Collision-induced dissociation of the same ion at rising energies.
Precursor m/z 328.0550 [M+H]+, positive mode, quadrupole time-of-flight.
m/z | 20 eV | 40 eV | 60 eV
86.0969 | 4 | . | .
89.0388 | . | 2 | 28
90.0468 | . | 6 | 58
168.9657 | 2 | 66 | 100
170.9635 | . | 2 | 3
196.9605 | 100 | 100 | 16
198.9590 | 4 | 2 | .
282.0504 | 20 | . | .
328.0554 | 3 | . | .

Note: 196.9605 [C8H6BrO+] is the top peak at low CE, replaced by 168.9657 [C7H6Br+] once the energy is high.
Question: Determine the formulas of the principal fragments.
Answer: 282.0504 C13H17BrNO+; 196.9605 C8H6BrO+; 168.9657 C7H6Br+; 90.0468 C7H6+; 89.0388 C7H5+
Question: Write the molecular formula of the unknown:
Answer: C14H18BrNO3
Question: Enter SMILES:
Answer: Cc1cc(Br)cc(C(=O)NC(CC(C)C)C(=O)O)c1
